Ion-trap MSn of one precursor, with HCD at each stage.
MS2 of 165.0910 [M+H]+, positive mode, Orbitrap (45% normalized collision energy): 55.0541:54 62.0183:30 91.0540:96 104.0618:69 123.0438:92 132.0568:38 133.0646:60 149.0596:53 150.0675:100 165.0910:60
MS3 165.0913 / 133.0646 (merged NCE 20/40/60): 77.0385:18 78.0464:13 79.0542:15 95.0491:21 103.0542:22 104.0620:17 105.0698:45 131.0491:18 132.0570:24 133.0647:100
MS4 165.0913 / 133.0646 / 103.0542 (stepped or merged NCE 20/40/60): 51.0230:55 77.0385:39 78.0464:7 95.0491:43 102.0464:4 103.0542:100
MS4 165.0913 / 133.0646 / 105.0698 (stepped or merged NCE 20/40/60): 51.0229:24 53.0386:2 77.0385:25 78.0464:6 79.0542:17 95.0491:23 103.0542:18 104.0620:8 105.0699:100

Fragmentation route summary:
C10H13O2+, minus CH4O gives C9H9O+, minus CH2O gives C8H7+
C10H13O2+, minus CH4O gives C9H9O+, minus CO gives C8H9+
FORMULA: C10H12O2
CLASS: Tropones / Tropolones
SMILES: CC(C)c1cccc(O)c(=O)c1
NAME: hinokitiol
MAIN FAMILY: Cupressaceae
